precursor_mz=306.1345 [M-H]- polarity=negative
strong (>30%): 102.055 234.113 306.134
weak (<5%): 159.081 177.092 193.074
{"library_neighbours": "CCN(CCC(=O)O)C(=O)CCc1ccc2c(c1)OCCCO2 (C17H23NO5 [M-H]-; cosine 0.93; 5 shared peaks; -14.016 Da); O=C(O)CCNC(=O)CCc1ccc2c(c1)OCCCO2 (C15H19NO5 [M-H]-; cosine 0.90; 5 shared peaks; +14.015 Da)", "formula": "C16H21NO5", "fragments": "234.113 C13H16NO3-, 102.055 C4H8NO2-", "smiles": "O=C(CCc1ccc2c(c1)OCCCO2)N(C)CCC(=O)O", "name": "3-[3-(3,4-dihydro-2H-1,5-benzodioxepin-7-yl)-N-methylpropanamido]propanoic acid", "instrument": "Bruker timsTOF Pro 2", "collision_energy": "20 eV", "ccs": "178.9"}
